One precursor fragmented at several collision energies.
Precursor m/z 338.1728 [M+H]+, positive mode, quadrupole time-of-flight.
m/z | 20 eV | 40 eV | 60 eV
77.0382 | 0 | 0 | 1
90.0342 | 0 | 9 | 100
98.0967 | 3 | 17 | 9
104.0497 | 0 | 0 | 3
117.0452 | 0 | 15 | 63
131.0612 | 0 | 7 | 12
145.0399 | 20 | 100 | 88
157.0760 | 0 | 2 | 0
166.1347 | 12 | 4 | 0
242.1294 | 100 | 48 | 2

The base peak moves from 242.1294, C14H16N3O+, at the lowest energy to 90.0342, C6H4N+, at the highest.
{"formula": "C17H19N7O", "smiles": "c1nnnn1-c1ccc(C(=O)N2CCCCC2Cn2cccn2)cc1", "name": "2-[(1H-pyrazol-1-yl)methyl]-1-[4-(1H-1,2,3,4-tetrazol-1-yl)benzoyl]piperidine"}
